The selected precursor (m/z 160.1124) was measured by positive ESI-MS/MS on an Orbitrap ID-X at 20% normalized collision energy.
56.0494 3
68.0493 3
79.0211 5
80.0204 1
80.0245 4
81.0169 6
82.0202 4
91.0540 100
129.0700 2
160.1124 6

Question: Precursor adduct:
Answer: [M+H]+
Question: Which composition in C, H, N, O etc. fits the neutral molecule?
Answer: C11H13N
Question: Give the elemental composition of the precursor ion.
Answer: C11H14N+
Question: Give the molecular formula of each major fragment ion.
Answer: 91.0540 C7H7+
Question: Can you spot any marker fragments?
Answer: 91.0540 = benzyl/tropylium
Question: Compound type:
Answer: Benzene and substituted derivatives / Phenylmethylamines
Question: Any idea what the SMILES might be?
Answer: C#CCN(C)Cc1ccccc1
Question: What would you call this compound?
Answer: pargyline
